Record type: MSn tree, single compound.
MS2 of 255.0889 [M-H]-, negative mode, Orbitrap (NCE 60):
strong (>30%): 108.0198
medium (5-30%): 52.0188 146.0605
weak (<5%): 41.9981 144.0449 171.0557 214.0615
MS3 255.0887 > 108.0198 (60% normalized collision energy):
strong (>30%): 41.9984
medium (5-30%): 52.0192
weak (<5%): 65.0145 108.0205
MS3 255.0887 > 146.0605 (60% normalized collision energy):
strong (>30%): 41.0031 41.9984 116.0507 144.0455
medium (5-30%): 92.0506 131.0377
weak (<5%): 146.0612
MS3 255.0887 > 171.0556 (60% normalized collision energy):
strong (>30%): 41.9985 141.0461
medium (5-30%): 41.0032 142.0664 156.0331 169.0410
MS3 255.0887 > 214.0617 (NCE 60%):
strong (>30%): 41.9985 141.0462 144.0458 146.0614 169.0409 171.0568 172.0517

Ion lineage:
C13H11N4O2- -(C9H9NO)-> C4H2N3O-
C13H11N4O2- -(C4H3N3O)-> C9H8NO-
C13H11N4O2- -(C3H4N2O)-> C10H7N2O-
C13H11N4O2- -(C2H3N)-> C11H8N3O2-
1. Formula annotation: C13H12N4O2
2. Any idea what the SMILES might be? c1cc(C(=O)Nc2ccn[nH]2)cc2c1NC(=O)CC2
